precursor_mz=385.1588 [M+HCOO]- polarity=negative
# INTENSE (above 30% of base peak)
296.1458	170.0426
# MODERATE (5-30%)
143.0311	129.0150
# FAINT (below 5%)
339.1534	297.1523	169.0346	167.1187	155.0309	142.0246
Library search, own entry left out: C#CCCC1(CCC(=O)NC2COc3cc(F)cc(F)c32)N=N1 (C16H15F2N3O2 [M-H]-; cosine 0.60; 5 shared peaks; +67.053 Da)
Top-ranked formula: C17H22F2N2O3
SMILES: O=C(NCCCC1CCCCO1)NC1COc2cc(F)cc(F)c21
Instrument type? Bruker timsTOF Pro 2
Collision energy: 40 eV
CCS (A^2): 190.8
